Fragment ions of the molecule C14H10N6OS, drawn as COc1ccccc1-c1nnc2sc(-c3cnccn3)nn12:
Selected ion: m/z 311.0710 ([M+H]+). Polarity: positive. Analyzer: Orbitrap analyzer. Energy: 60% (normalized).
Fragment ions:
> 52.0180  23
> 71.9899  49
> 97.0393  46
> 103.0413  9
> 104.0492  7
> 107.0488  50 (C7H7O+)
> 119.0363  41
> 123.0008  100
> 125.0342  5
> 133.0519  11
> 134.0597  73
> 135.0134  6
> 141.0114  10
> 163.0083  20
> 268.0524  7
> 296.0474  36 (C13H8N6OS+)
